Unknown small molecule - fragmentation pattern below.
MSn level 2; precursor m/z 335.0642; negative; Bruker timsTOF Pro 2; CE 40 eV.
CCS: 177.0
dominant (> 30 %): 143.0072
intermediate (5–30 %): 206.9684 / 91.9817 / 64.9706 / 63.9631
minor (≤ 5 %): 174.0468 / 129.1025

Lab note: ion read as [M-H]-, so M = 335.0642 + 1.0073 = 336.0715 Da.
110 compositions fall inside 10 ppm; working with C13H18ClFN2O3S (+1.2 ppm; RDBE 5).
Product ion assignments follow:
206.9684 C7H5ClFO2S-, loss of C6H12N2O
143.0072 C7H5ClF-, loss of C6H12N2O3S
129.1025 C6H13N2O-, loss of C7H4ClFO2S
91.9817 CH2NO2S-, loss of C12H15ClFNO
64.9706 HO2S-, loss of C13H16ClFN2O
63.9631 O2S-, loss of C13H17ClFN2O
Fragment-to-structure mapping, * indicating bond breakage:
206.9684 *S(=O)(=O)Cc1ccc(F)c(Cl)c1
143.0072 *Cc1ccc(F)c(Cl)c1
129.1025 *NCC(=O)NC(C)(C)C
The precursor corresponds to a C13H18ClFN2O3S species with structure CC(C)(C)NC(=O)CNS(=O)(=O)Cc1ccc(F)c(Cl)c1.
